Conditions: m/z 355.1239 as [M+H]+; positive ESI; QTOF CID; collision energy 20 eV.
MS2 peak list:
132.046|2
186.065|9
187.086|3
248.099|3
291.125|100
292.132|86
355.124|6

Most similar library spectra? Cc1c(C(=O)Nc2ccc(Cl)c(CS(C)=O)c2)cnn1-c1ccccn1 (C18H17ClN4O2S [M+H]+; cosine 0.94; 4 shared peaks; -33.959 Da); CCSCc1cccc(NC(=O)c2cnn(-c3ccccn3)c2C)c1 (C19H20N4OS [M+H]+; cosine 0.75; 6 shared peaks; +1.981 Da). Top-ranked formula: C18H18N4O2S. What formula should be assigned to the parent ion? C18H19N4O2S+. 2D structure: Cc1c(C(=O)Nc2cccc(CS(C)=O)c2)cnn1-c1ccccn1.
